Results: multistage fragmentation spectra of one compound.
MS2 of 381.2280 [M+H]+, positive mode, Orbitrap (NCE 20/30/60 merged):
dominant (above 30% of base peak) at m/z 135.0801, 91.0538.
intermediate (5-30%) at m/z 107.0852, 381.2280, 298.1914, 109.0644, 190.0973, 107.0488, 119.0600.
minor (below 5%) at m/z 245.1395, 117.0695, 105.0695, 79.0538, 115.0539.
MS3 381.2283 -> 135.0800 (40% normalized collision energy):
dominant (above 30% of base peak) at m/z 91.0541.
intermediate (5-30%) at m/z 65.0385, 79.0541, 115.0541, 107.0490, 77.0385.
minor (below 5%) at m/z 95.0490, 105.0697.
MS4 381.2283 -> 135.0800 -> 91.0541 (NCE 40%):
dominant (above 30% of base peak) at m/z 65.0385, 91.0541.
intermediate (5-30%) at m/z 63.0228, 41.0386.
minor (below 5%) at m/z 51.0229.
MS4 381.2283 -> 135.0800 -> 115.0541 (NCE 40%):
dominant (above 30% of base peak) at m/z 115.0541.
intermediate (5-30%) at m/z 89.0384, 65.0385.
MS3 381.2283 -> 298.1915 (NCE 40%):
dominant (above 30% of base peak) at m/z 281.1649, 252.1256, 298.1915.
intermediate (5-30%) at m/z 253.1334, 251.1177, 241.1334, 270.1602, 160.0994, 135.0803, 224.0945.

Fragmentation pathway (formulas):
C22H29N4O2+ -(C13H18N4O)-> C9H11O+ -(C2H4O)-> C7H7+
C22H29N4O2+ -(C13H18N4O)-> C9H11O+ -(H4O)-> C9H7+
C22H29N4O2+ -(C4H5NO)-> C18H24N3O+
Q: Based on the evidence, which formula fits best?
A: C22H28N4O2
Q: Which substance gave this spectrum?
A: N-CYCLOPROPYL-6-(3-{[(2-ETHOXYPHENYL)METHYL]AMINO}PYRROLIDIN-1-YL)PYRIDINE-3-CARBOXAMIDE
Q: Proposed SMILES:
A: c1(OCC)ccccc1CNC1CCN(c2ccc(C(=O)NC3CC3)cn2)C1
